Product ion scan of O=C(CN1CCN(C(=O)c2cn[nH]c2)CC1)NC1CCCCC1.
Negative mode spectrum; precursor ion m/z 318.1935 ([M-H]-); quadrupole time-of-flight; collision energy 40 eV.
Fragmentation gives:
<moz>67.030 110.036 136.052 179.094 191.095 193.109 224.177 318.194</moz>
<h>19 22 21 42 15 88 100 83</h>
<annotation>"C3H3N2-" "C4H4N3O-" "C6H6N3O-" "C8H11N4O-" "C9H11N4O-" "C9H13N4O-" "C12H22N3O-" "C16H24N5O2-"</annotation>
